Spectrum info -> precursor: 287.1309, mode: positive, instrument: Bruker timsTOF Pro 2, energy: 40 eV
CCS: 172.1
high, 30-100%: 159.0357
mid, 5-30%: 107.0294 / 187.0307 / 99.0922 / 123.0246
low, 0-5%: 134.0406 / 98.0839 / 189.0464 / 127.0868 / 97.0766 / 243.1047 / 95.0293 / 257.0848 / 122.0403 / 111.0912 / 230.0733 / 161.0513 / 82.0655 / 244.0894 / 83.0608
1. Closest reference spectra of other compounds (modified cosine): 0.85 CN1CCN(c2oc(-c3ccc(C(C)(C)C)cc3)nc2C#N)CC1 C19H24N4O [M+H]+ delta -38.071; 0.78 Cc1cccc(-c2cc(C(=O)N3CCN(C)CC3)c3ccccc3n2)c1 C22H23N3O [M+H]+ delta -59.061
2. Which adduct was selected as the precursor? [M+H]+
3. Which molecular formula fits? C15H15FN4O
4. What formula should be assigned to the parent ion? C15H16FN4O+
5. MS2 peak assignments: 189.0464 C10H6FN2O+; 187.0307 C10H4FN2O+; 159.0357 C9H4FN2+; 134.0406 C8H5FN+; 99.0922 C5H11N2+; 98.0839 C5H10N2+
6. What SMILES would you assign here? CN1CCN(c2oc(-c3ccc(F)cc3)nc2C#N)CC1
